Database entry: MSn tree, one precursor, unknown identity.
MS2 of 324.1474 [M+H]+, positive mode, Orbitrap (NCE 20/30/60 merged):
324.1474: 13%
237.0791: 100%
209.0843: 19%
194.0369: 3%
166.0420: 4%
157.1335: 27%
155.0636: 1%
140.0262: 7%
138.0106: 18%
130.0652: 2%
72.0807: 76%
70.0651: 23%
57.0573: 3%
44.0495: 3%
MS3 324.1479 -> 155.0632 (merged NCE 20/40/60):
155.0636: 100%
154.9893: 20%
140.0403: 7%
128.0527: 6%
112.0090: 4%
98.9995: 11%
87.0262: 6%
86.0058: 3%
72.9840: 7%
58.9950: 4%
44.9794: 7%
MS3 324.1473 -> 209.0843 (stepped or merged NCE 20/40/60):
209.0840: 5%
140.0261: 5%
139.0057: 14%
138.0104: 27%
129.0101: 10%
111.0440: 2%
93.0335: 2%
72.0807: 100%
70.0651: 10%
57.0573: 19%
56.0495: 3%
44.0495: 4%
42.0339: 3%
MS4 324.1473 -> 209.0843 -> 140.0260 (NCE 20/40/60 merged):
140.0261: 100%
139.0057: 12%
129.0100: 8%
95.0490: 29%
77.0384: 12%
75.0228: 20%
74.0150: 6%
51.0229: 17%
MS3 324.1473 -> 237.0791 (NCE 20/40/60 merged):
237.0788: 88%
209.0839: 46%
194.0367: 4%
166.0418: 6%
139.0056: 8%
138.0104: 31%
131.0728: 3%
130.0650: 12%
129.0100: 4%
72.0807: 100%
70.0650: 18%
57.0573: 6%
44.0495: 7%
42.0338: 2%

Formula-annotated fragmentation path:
C16H23ClN3O2+ -(C5H9NO2)-> C11H14ClN2+ -(C4H7N)-> C7H7ClN+
C16H23ClN3O2+ -(C4H9NO)-> C12H14ClN2O+
1. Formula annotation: C16H22ClN3O2
2. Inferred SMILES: CC(C)NC(=O)CN(C)C1CCN(c2ccccc2Cl)C1=O
3. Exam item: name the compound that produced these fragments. 2-{[1-(2-chlorophenyl)-2-oxopyrrolidin-3-yl](methyl)amino}-N-(propan-2-yl)acetamide
